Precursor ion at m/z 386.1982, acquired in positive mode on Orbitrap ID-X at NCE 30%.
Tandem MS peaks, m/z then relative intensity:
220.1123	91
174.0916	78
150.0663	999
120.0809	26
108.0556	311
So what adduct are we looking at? [M+H]+. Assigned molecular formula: C23H23N5O. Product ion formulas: 220.1123 C16H14N+, 174.0916 C11H12NO+, 150.0663 C7H8N3O+, 108.0556 C5H6N3+. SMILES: O=C(CCNc1ncccn1)NCC(c1ccccc1)c1c[nH]c2ccccc12.
